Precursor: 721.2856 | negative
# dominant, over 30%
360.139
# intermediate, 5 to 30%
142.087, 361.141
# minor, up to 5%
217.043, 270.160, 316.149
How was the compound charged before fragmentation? [2M-H]-. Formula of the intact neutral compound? C18H23N3O3S. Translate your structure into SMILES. CSCc1nc2ccccc2n1CC(=O)NC1(C(=O)O)CCCCC1. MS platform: Bruker timsTOF Pro 2. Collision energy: 40 eV. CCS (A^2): 262.2.
